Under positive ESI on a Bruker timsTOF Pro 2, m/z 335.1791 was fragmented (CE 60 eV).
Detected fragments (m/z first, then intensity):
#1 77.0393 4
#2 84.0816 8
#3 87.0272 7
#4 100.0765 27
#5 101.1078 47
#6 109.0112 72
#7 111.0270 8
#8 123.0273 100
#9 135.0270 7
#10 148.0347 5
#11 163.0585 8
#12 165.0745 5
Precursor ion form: [M+H]+. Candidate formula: C18H26N2O2S. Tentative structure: c1ccccc1SC(C(=O)N1CCCN(C(C)=O)CC1)C(C)C.
